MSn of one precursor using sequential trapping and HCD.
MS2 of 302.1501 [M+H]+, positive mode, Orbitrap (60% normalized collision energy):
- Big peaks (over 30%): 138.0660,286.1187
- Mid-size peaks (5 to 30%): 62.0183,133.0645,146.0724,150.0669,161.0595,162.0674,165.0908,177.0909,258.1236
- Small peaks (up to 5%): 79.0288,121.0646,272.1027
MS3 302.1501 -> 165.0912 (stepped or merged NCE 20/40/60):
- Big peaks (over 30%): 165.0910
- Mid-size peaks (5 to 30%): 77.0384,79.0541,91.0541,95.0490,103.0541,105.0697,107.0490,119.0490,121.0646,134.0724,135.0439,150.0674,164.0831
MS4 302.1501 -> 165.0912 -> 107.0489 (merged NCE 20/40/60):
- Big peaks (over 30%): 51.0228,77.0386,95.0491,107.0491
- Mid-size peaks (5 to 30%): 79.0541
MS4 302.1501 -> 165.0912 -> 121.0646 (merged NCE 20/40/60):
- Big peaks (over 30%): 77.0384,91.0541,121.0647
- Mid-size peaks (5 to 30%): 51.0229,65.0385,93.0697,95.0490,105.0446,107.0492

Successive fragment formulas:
C16H20N3O3+ -(C6H7N3O)-> C10H13O2+ -(C3H6O)-> C7H7O+
C16H20N3O3+ -(C6H7N3O)-> C10H13O2+ -(C2H4O)-> C8H9O+
{"formula": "C16H19N3O3", "smiles": "COc1cc(N2CCc3cc(OC)c(OC)cc3C2)ncn1"}
